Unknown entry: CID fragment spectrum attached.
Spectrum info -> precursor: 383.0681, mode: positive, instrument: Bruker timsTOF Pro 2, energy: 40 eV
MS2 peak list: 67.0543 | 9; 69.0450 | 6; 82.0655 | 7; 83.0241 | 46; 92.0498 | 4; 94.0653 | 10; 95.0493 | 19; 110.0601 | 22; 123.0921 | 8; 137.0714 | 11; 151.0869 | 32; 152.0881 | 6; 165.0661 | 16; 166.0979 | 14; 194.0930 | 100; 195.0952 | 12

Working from [M+H]+: M = 383.0681 - 1.0073 = 382.0608 Da.
The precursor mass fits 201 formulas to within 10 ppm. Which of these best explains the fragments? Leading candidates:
C12H11FN8O4S +0.1 ppm, 100%
C14H14F4N2O4S -0.6 ppm, 100%
C16H16Cl2N4O3 +2.3 ppm, 98%
Parsimony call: C16H16Cl2N4O3 (+2.3 ppm, RDBE 10) beats C12H11FN8O4S, which covers the fragments equally but needs more heteroatom kinds.
Can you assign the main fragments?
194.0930 C9H12N3O2+, loss of C7H5Cl2NO
151.0869 C8H11N2O+, loss of C8H6Cl2N2O2
110.0601 C6H8NO+, loss of C10H9Cl2N3O2
95.0493 C6H7O+, loss of C10H10Cl2N4O2
83.0241 C3H3N2O+, loss of C13H14Cl2N2O2
Product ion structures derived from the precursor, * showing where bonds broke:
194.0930 *C(=O)N1CCCC(c2nc(C)no2)C1
151.0869 *CCCC(C*)c1nc(C)no1
110.0601 *C(=O)N1CCCC(*)C1
83.0241 *c1nc(C)no1
We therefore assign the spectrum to Cc1noc(C2CCCN(C(=O)C(=O)Nc3cccc(Cl)c3Cl)C2)n1, a compound of formula C16H16Cl2N4O3.
